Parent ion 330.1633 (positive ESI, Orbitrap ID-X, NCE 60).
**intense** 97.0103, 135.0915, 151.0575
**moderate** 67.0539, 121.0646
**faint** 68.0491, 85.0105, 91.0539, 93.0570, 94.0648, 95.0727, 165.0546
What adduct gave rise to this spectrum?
[M+H]+
Mass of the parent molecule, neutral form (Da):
329.1562
Identify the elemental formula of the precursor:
C18H24N3OS+
Chemical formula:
C18H23N3OS
Unsaturation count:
9
Elucidated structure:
Cn1nc(CNC(=O)C2(c3cccs3)CCCC2)cc1C1CC1
